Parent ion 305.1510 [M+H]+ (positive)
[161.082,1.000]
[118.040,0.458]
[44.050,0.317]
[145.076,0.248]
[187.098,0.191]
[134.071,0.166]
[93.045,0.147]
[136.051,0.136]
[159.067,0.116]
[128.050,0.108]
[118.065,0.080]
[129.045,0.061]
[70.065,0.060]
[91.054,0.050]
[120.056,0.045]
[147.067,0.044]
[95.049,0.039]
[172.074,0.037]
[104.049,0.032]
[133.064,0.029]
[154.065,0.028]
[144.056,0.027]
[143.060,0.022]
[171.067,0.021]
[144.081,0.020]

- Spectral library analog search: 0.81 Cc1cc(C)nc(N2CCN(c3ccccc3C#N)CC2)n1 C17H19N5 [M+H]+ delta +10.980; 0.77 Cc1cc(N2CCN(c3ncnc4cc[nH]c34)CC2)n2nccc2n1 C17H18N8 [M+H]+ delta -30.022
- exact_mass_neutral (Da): 304.1436
- Neutral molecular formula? C17H16N6
- Unsaturation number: 13
- Substructures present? aniline nitrogen, nitrile, benzene ring, piperazine, pyrimidine
- SMILES: N#Cc1ccccc1N1CCN(c2ncnc3[nH]ccc23)CC1
- MS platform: Orbitrap ID-X
- CE: 60% (normalized)
